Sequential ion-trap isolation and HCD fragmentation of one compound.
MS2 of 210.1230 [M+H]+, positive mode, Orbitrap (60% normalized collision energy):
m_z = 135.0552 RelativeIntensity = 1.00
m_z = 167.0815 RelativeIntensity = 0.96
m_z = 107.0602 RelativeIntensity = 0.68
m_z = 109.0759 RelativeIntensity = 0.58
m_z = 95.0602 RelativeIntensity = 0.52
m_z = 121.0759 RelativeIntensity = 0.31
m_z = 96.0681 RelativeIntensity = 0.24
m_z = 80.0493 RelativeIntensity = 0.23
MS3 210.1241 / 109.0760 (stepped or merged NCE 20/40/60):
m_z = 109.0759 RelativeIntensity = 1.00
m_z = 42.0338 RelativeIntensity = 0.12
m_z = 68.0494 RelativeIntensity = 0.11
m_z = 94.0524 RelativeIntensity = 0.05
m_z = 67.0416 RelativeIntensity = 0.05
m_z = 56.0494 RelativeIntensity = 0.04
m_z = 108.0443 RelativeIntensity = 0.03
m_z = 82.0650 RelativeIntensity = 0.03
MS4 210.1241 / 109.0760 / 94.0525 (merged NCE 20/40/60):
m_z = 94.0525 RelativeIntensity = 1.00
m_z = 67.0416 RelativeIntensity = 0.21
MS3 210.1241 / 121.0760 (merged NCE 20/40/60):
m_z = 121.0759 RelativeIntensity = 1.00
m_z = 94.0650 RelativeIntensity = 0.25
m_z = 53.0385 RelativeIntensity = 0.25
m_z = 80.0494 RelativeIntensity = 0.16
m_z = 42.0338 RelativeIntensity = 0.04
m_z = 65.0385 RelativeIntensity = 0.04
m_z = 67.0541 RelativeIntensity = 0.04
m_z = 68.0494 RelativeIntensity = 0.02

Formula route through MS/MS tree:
C10H16N3O2+, minus C4H7NO2 gives C6H9N2+, minus CH3 gives C5H6N2+
C10H16N3O2+, minus C3H7NO2 gives C7H9N2+
1. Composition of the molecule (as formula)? C10H15N3O2
2. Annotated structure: COC(=O)C1CNCC1c1cncn1C
